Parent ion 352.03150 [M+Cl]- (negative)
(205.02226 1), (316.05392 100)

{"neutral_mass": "317.0623", "formula": "C12H10F3N3O4", "fragments": "316.05392 C12H9F3N3O4-", "smiles": "CC1(C)NC(=O)N(c2ccc([N+](=O)[O-])c(C(F)(F)F)c2)C1=O", "name": "nilutamide", "instrument": "Orbitrap ID-X", "collision_energy": "NCE 20"}
